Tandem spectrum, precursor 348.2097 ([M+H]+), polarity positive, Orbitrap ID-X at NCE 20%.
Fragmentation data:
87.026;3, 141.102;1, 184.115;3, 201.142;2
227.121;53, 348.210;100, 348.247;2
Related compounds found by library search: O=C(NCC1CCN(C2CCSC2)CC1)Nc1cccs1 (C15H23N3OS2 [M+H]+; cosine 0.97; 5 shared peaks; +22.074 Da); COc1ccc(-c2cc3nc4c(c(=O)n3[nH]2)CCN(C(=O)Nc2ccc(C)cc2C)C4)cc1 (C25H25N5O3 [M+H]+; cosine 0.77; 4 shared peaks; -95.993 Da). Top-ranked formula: C19H29N3OS. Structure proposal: Cc1ccc(NC(=O)NCC2CCN(C3CCSC3)CC2)cc1C.
